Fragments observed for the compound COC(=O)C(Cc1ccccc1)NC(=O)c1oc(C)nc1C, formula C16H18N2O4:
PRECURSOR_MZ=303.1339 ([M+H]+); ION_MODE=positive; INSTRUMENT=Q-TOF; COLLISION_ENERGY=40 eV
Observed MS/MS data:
mz,intensity,formula
82.0292,56,C4H4NO+
91.0549,40,C7H7+
96.0448,228,C5H6NO+
97.0530,291,C5H7NO+
98.0607,567,C5H8NO+
103.0551,34,C8H7+
111.0681,43,
115.0545,43,C9H7+
120.0812,513,C8H10N+
124.0397,558,C6H6NO2+
129.0704,58,
141.0698,87,
156.0812,115,
158.0964,31,
160.0764,55,C10H10NO+
243.1131,999,C14H15N2O2+
